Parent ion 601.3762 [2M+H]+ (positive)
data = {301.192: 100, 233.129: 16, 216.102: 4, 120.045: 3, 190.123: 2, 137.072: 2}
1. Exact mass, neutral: 300.1838
2. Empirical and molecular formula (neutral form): C18H24N2O2
3. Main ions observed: 301.192 C18H25N2O2+; 233.129 C13H17N2O2+; 216.102 C13H14NO2+
4. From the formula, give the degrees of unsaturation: 8
5. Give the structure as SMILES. CC1(C)CC1C(=O)Nc1ccc(C(=O)NC2CCCC2)cc1
6. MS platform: Bruker timsTOF Pro 2
7. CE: stepped 20/40/60 eV
8. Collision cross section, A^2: 258.3
